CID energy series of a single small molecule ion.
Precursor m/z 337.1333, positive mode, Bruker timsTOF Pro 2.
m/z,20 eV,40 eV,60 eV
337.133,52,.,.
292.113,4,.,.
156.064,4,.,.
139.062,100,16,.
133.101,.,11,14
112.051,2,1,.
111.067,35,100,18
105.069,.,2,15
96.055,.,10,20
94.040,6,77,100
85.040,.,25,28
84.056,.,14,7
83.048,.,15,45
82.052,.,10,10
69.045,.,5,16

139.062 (C5H7N4O+) dominates at low energy and 94.040 (C4H4N3+) at high energy.
1. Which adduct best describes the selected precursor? [M+H]+
2. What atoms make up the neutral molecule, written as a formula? C15H20N4O3S
3. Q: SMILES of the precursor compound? Cc1cc(C)c(C)c(S(=O)(=O)Nc2cnn(CC(N)=O)c2)c1C
